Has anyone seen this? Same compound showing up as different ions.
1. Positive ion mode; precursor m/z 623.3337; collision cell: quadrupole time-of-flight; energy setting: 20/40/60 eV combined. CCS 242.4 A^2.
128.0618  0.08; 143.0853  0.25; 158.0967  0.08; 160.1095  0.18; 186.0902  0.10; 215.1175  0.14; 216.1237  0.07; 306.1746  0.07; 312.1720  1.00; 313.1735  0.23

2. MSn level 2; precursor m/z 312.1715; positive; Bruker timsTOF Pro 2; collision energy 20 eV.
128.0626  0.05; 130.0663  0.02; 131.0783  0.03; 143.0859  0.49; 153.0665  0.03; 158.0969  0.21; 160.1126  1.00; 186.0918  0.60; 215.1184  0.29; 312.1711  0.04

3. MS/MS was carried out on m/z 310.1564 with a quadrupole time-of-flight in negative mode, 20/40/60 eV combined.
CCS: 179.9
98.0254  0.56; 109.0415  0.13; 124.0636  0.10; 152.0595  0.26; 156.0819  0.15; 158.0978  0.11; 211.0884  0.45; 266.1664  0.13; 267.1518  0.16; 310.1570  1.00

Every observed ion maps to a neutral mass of 311.1632 from 623.3337 as [2M+H]+; 311.1642 from 312.1715 as [M+H]+; 311.1637 from 310.1564 as [M-H]-.
What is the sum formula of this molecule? C18H21N3O2
Determine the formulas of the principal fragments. from the [M-H]- precursor, 266.1664 C17H20N3-, 158.0978 C11H12N-, 156.0819 C11H10N-, 152.0595 C7H8N2O2-, 109.0415 C5H5N2O-
What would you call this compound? N-(3-ethyl-5-methyl-1,2-oxazol-4-yl)-2',3'-dihydro-1'H-spiro[cyclopropane-1,4'-isoquinoline]-2'-carboxamide
Which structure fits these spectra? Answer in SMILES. c1(C)onc(CC)c1NC(=O)N1Cc2ccccc2C2(CC2)C1
